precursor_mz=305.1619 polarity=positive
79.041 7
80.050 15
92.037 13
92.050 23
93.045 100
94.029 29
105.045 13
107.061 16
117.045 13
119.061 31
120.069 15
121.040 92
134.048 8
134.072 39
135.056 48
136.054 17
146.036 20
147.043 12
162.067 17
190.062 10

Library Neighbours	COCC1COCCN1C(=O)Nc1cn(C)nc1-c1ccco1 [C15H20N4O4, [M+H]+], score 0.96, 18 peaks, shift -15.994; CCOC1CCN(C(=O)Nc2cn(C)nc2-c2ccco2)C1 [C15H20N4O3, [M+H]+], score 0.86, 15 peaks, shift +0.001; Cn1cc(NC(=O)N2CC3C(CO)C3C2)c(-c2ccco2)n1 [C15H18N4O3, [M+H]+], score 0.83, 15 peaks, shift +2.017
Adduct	[M+H]+
Candidate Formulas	C14H25ClN2O3 (-2.5 ppm), C15H20N4O3 (+3.6 ppm), C13H17FN8 (-4.6 ppm), C15H28O2S2 (+5.1 ppm), C10H18F2N8O (-8.4 ppm); 22 CHNOPSFCl formulas within 10 ppm
Formula	C15H20N4O3
Fragments	146.036 C7H4N3O+, 135.056 C7H7N2O+, 134.072 C7H8N3+, 121.040 C6H5N2O+, 119.061 C7H7N2+, 94.029 C5H4NO+, 93.045 C5H5N2+, 92.050 C6H6N+
Smiles	Cn1cc(NC(=O)N2CCOCC(C)C2)c(-c2ccco2)n1
Name	N-[3-(furan-2-yl)-1-methyl-1H-pyrazol-4-yl]-6-methyl-1,4-oxazepane-4-carboxamide
Instrument	Bruker timsTOF Pro 2
Collision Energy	60 eV
Ccs	173.8
